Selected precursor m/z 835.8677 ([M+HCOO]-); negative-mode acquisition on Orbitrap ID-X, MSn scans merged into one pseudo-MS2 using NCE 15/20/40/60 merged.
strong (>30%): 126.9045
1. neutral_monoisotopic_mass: 790.8698
2. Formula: C18H24I3N3O8
3. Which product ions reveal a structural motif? 126.9045 = iodide
4. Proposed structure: COCC(=O)Nc1c(I)c(C(=O)NCC(O)CO)c(I)c(C(=O)N(C)CC(O)CO)c1I
5. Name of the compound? iopromide
